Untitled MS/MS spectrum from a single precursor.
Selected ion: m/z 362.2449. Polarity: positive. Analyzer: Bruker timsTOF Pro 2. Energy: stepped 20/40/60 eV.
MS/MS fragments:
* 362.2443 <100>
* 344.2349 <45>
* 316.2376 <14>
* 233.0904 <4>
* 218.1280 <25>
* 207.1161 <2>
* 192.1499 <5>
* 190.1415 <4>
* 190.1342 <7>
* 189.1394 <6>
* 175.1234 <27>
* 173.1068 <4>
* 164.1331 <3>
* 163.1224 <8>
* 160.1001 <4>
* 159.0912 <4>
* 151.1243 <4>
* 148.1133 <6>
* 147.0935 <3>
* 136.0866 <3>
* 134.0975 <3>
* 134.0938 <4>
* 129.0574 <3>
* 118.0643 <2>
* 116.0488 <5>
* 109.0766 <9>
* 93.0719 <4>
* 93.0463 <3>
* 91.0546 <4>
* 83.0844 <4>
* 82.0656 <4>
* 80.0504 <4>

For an [M+H]+ ion, the uncharged species has mass 362.2449 - 1.0073 = 361.2376 Da.
Formula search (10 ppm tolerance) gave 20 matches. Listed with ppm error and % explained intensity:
C20H31N3O3 +3.0 ppm, 95%
C18H28FN7 -3.9 ppm, 72%
C13H28FN9O2 +7.3 ppm, 74%
Top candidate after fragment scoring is C20H31N3O3 at +3.0 ppm with RDBE 7.
Annotated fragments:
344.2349 C20H30N3O2+, loss of water (H2O)
316.2376 C19H30N3O+, loss of formic acid (or H2O + CO) (CH2O2)
192.1499 C11H18N3+, loss of C9H14O3
190.1342 C11H16N3+, loss of C9H16O3
175.1234 C11H15N2+, loss of C9H17NO3
163.1224 C10H15N2+, loss of C10H17NO3
160.1001 C10H12N2+, loss of C10H20NO3
148.1133 C10H14N+, loss of C10H18N2O3
116.0488 C8H6N+, loss of C12H26N2O3
Explained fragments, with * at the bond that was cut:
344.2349 *C(=O)CC(C)(CC(C)C)C(=O)N1CCc2nc(C(C)(C)C)ncc2C1
316.2376 *CC(C)(CC(C)C)C(=O)N1CCc2nc(C(C)(C)C)ncc2C1
192.1499 *N1CCc2nc(C(C)(C)C)ncc2C1
190.1342 *N1CCc2nc(C(C)(C)C)ncc2C1
This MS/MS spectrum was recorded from CC(C)CC(C)(CC(=O)O)C(=O)N1CCc2nc(C(C)(C)C)ncc2C1, which has the formula C20H31N3O3.
